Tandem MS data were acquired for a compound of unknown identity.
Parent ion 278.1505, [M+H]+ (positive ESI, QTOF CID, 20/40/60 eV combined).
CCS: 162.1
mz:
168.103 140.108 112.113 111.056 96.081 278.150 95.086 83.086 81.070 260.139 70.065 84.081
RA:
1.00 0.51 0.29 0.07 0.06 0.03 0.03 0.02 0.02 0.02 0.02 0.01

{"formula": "C14H19N3O3", "smiles": "O=C(CN1CCCCCCC1=O)Nc1ncccc1O"}
